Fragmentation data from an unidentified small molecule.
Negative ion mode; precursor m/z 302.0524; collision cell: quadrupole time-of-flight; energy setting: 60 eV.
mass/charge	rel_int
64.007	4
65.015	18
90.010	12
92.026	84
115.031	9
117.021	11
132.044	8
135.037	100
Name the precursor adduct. [M-H]-
So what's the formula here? C13H10FN5OS
Please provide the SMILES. N#Cc1cnc(SCC(=O)Nc2ccc(F)cc2)nc1N
